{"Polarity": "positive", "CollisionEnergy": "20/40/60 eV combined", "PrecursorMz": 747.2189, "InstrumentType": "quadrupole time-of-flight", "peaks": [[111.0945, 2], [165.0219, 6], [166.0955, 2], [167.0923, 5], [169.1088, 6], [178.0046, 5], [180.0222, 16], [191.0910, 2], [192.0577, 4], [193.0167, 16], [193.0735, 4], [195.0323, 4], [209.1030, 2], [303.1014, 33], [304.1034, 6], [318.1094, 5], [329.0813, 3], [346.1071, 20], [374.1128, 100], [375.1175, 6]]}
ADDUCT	[2M+H]+
FORMULA	C16H16ClN7O2
GROUPS	amide, benzene ring, piperidine, aryl chloride
SMILES	Clc1ccccc1-n1cc(C(=O)N2CCCC(c3nc(=O)[nH][nH]3)C2)nn1
